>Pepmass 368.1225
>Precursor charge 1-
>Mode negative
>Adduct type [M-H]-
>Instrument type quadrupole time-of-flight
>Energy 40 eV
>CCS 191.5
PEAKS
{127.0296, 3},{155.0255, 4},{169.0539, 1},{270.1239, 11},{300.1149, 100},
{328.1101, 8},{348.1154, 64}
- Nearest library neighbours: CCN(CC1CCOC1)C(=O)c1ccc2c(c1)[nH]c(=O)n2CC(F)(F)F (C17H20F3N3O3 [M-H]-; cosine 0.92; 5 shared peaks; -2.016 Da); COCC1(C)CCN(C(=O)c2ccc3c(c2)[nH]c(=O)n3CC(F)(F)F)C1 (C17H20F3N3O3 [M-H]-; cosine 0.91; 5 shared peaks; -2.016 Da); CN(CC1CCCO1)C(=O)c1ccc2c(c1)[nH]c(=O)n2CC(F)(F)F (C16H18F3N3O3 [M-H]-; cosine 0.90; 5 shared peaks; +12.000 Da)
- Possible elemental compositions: C17H18F3N3O3 (-0.7 ppm), C12H16FN9O4 (-3.1 ppm), C15H23F3NO4P (-5.2 ppm), C23H16FN3O (+5.5 ppm), C18H16F5N3 (+9.0 ppm); 96 CHNOPSFCl formulas within 10 ppm
- Give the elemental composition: C17H18F3N3O3
- For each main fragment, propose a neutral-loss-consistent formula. 348.1154 C17H16F2N3O3-; 328.1101 C17H15FN3O3-; 300.1149 C16H15FN3O2-; 270.1239 C15H16N3O2-; 155.0255 C9H3N2O-
- Suggested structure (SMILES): O=C(c1ccc2c(c1)[nH]c(=O)n2CC(F)(F)F)N1C2CCC1CC(O)C2
